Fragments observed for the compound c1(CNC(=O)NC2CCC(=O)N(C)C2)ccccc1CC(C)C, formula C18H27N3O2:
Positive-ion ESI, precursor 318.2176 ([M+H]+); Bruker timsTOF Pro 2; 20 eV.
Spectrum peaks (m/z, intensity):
large, >30%: m/z 129.103 [C6H13N2O+] 105.071 [C8H9+] 147.118 [C11H15+] 318.219 [C18H28N3O2+]
medium, 5-30%: m/z 112.076 [C6H10NO+] 287.177 [C17H23N2O2+]
small, <5%: m/z 98.061 [C5H8NO+] 119.086 [C9H11+] 155.082 [C7H11N2O2+] 172.109 [C7H14N3O2+]
